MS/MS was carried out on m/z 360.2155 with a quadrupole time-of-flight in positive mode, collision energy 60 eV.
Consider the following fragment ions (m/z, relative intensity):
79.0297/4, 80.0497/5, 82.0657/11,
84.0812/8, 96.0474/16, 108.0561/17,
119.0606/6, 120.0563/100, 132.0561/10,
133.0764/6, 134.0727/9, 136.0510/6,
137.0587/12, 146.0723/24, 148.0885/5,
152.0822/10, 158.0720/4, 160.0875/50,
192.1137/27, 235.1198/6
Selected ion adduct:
[M+H]+
What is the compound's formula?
C17H25N7O2
Substructure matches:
amide, methoxy, pyrrolidine, pyrimidine
2D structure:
CCc1c(C(=O)NCC2CC(OC)CN2c2ccncn2)nnn1CC
Give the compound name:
1,5-diethyl-N-{[(2R,4R)-4-methoxy-1-(pyrimidin-4-yl)pyrrolidin-2-yl]methyl}-1H-1,2,3-triazole-4-carboxamide
